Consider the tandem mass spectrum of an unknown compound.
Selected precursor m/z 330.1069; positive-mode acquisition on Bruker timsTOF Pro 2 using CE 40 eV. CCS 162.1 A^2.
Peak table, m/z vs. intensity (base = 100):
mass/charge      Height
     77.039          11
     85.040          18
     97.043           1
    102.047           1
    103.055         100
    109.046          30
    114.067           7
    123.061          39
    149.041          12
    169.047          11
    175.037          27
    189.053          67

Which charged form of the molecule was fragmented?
[M+H]+
Monoisotopic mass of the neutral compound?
329.0987
Which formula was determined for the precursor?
C14H15F3N3O3+
Which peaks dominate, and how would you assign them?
189.053 C9H8F3O+, 175.037 C8H6F3O+, 85.040 C3H5N2O+
What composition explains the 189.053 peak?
C9H8F3O+
Name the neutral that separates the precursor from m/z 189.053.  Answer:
C5H7N3O2
Which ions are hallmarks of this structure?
77.039 = phenyl
So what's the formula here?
C14H14F3N3O3
double_bond_equivalents:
8
Substructures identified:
amide; benzene ring; trifluoromethyl
Please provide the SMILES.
Cc1noc(CNC(=O)CCc2ccccc2OC(F)(F)F)n1
